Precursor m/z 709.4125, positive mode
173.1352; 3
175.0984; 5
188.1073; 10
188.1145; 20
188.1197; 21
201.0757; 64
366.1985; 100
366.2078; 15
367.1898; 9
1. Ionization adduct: [2M+Na]+
2. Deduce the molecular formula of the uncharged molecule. C17H25N7O
3. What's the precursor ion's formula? C34H50N14NaO2+
4. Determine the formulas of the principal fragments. 201.0757 C8H10N4NaO+; 175.0984 C9H11N4+
5. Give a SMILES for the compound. c1cc(NC(=O)NC2CCCn3nc(C)nc32)n(C2CCCCC2)n1
6. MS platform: Bruker timsTOF Pro 2
7. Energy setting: 60 eV
8. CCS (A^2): 266.9
